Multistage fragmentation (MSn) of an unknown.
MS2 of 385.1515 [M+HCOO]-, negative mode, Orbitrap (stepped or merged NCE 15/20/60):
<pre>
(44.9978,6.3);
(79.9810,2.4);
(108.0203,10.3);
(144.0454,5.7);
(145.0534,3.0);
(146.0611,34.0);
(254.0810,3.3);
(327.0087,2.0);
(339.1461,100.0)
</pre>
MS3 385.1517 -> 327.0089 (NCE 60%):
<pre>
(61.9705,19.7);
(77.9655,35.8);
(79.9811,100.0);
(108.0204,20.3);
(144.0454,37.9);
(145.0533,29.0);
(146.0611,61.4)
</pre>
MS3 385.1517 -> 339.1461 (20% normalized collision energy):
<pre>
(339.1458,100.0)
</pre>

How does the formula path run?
C19H21N4O5- -(CH2O2)-> C18H19N4O3-
{"formula": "C18H20N4O3", "smiles": "O=C1CCc2cc(C(=O)Nc3cnn(CC4CCCO4)c3)ccc2N1"}
